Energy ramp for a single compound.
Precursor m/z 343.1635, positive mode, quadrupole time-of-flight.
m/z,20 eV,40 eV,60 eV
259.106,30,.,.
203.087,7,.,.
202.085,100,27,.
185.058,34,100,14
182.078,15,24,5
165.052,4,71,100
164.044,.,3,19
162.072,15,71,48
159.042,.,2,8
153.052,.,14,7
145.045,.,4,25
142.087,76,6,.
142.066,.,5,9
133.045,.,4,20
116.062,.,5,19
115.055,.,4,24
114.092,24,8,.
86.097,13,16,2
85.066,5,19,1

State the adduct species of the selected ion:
[M+H]+
Q: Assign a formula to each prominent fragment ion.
259.106 C12H14F3N2O+; 202.085 C12H12NO2+; 185.058 C10H8F3+; 142.087 C7H12NO2+; 133.045 C9H6F+; 116.062 C9H8+; 114.092 C6H12NO+; 86.097 C5H12N+
Empirical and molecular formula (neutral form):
C17H21F3N2O2
Elucidated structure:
CCC(C)C(=O)NCC(=O)NC1CC1c1ccccc1C(F)(F)F
